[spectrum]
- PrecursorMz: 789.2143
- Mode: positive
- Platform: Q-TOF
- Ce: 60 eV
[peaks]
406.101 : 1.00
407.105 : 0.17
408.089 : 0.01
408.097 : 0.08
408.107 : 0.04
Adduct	[2M+Na]+
Neutral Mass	383.1115
Formula	C17H19F2N3O3S
